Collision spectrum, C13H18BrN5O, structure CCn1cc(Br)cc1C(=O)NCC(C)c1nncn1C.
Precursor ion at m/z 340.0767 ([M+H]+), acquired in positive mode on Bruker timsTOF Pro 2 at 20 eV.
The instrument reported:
124.0875 <6> <C6H10N3+>; 167.0934 <100> <C7H11N4O+>; 199.9709 <28> <C7H7BrNO+>; 322.0668 <3> <C13H17BrN5+>; 340.0775 <42> <C13H19BrN5O+>
